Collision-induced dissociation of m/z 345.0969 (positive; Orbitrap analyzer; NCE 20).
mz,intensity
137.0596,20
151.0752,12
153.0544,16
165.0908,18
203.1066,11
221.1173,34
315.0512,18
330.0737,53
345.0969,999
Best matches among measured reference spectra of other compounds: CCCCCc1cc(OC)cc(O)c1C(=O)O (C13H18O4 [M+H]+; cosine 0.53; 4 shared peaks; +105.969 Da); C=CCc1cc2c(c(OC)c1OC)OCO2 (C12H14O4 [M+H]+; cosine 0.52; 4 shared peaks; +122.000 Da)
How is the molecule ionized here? [M+H]+
Formula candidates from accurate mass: C18H16O7 (+0.1 ppm), C11H19ClF2N4O2S (+3.2 ppm), C17H14F2N4S (-3.2 ppm), C10H14FN8O3P (-4.1 ppm), C12H25O5PS2 (+4.4 ppm); 49 CHNOPSFCl formulas within 5 ppm
Candidate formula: C18H16O7
Neutral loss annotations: CH3 (a methyl radical) to 330.0737
Which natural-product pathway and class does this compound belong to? Shikimates and Phenylpropanoids / Flavonoids / Flavones
Deduced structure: COc1ccc(-c2cc(=O)c3c(O)c(OC)c(O)c(OC)c3o2)cc1
State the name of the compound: Nevadensin
Known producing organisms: Mentha x piperita, Limnophila geoffrayi and 28 more
